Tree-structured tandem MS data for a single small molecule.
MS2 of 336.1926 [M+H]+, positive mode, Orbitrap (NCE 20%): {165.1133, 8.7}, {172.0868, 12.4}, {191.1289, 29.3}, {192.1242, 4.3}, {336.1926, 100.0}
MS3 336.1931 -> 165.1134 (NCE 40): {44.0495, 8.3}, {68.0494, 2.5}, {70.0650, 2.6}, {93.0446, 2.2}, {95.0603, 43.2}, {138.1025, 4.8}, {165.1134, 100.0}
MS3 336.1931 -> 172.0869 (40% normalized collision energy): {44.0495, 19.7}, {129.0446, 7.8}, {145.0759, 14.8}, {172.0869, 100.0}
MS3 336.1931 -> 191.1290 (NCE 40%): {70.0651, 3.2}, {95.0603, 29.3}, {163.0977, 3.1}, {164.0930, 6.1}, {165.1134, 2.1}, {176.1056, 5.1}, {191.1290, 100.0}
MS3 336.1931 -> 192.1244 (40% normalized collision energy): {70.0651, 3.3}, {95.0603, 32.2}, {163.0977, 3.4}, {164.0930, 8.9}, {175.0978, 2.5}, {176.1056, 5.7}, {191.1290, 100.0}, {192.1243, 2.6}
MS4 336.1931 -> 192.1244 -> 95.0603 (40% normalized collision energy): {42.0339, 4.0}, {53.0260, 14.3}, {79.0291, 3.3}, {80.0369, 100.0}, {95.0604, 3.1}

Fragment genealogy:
C18H22N7+ -(C10H9N3)-> C8H13N4+
C18H22N7+ -(C8H12N4)-> C10H10N3+
C18H22N7+ -(C8H7N3)-> C10H15N4+
C18H22N7+ -(C9H8N2)-> C9H14N5+
Question: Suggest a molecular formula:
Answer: C18H21N7
Question: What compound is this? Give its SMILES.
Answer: CN(C)c1cc(N2CCN(c3ncnc4ccccc34)CC2)ncn1
